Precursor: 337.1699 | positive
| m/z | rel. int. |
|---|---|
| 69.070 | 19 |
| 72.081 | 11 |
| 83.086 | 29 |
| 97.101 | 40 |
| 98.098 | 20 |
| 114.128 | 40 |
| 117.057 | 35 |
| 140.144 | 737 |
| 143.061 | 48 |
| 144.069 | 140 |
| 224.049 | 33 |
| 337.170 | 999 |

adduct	[M+H]+
candidate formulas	C16H24N4O2S (+1.9 ppm), C11H19F3N8O (-2.3 ppm), C15H26ClFN2O3 (+3.0 ppm), C12H24N4O7 (-5.6 ppm), C11H22F2N8S (-8.9 ppm); 43 CHNOPSFCl formulas within 10 ppm
formula	C16H24N4O2S
smiles	CC1CC(C)CN(CCNc2ccc(S(N)(=O)=O)cc2C#N)C1
instrument	Bruker timsTOF Pro 2
collision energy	20/40/60 eV combined
ccs	184.1
